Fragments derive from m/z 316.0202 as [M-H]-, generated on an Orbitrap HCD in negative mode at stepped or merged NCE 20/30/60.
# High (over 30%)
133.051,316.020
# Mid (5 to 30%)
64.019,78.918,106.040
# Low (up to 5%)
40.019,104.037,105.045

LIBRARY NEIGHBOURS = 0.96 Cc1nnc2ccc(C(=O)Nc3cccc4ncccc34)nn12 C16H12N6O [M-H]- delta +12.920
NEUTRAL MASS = 317.0276
FORMULA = C13H12BrN5
SMILES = Cc1nnc2ccc(NCc3ccc(Br)cc3)nn12
